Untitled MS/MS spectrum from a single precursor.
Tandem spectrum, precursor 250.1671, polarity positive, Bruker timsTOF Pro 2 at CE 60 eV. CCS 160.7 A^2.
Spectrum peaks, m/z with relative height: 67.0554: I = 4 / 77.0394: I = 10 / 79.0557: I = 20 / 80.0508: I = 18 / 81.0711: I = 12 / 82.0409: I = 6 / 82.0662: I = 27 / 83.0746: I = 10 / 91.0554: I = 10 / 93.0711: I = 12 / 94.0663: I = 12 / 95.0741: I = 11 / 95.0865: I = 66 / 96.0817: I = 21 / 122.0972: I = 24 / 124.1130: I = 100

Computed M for [M+H]+: 250.1671 - 1.0073 = 249.1598
6 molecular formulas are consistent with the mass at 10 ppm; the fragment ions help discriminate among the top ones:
C9H20FN5O2 -1.1 ppm, 79%
C10H24N3O2P -3.2 ppm, 69%
C12H19N5O +3.5 ppm, 100%
C12H27NS2 +5.3 ppm, 3%
The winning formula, C12H19N5O, shows a +3.5 ppm deviation and RDBE 6.
Reading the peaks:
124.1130 C8H14N+, loss of C4H6N4O
122.0972 C8H12N+, loss of C4H8N4O
96.0817 C6H10N+, loss of C6H10N4O
95.0865 C7H11+, loss of C5H9N5O
94.0663 C6H8N+, loss of C6H12N4O
93.0711 C7H9+, loss of C5H11N5O
82.0662 C5H8N+, loss of C7H12N4O
80.0508 C5H6N+, loss of C7H14N4O
79.0557 C6H7+, loss of C6H13N5O
Bond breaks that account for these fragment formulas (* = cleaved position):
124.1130 *C12CCCCC1NCC2
122.0972 *C12CCCCC1NCC2
Candidate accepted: O=C(NCc1c[nH]nn1)C12CCCCC1NCC2, C12H19N5O.
